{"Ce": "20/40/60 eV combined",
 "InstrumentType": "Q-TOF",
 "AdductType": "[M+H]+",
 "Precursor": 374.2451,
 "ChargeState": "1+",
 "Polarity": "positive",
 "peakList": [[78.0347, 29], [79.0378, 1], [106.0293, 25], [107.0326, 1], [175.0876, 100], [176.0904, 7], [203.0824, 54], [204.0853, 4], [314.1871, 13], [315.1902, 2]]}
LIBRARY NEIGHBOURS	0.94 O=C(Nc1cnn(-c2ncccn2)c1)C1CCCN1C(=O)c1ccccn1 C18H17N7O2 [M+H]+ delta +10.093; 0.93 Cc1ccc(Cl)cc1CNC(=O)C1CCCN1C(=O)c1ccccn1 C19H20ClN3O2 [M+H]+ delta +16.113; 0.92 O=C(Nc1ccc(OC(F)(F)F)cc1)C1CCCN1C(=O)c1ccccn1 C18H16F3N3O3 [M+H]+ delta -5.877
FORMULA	C21H31N3O3
SMILES	CCCOC1(CNC(=O)C2CCCN2C(=O)c2ccccn2)CCCCC1
